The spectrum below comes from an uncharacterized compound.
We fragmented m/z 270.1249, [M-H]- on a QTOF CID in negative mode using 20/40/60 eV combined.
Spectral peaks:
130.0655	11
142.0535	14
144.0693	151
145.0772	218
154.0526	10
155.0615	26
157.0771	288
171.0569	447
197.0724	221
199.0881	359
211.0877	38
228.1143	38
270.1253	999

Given [M-H]-, one obtains M = 270.1249 + 1.0073 = 271.1322 Da.
Neutral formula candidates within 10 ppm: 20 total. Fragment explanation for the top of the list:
C15H17N3O2 +0.4 ppm, 99%
C7H19ClFN7O -0.7 ppm, 73%
C7H21N5O4S +2.8 ppm, 79%
C10H18ClN7 +3.5 ppm, 81%
C8H14FN9O +6.1 ppm, 99%
Candidate C15H17N3O2 preferred (+0.4 ppm, RDBE 9); candidates such as C8H14FN9O achieve the same coverage only with more heteroatom kinds.
Fragment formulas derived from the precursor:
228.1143 C13H14N3O-, loss of ketene (C2H2O)
211.0877 C13H11N2O-, loss of C2H5NO
199.0881 C12H11N2O-, loss of C3H5NO
197.0724 C12H9N2O-, loss of C3H7NO
171.0569 C10H7N2O-, loss of C5H9NO
157.0771 C10H9N2-, loss of C5H7NO2
145.0772 C9H9N2-, loss of C6H7NO2
144.0693 C9H8N2-, loss of C6H8NO2
Pieces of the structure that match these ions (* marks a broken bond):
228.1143 *N1CC(C(=O)Nc2ccc3[nH]c(C)cc3c2)C1
211.0877 *CC(C*)C(=O)Nc1ccc2[nH]c(C)cc2c1
171.0569 *C(=O)Nc1ccc2[nH]c(C)cc2c1
145.0772 *Nc1ccc2[nH]c(C)cc2c1
Matched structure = 1-acetyl-N-(2-methyl-1H-indol-5-yl)azetidine-3-carboxamide, C15H17N3O2, CC(=O)N1CC(C(=O)Nc2ccc3[nH]c(C)cc3c2)C1
